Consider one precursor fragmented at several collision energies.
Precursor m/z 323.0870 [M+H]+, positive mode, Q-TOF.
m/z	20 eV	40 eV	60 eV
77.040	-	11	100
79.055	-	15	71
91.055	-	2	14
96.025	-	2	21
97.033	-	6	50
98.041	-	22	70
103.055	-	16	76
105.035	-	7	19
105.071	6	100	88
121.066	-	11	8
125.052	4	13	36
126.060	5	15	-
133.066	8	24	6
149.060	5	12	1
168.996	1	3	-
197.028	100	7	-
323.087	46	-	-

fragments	197.028 C9H9O3S+, 125.052 C6H6FN2+, 98.041 C5H5FN+, 96.025 C5H3FN+, 91.055 C7H7+
formula	C15H15FN2O3S
smiles	CC1Cc2cccc(S(=O)(=O)N(C)c3ccc(F)cn3)c2O1
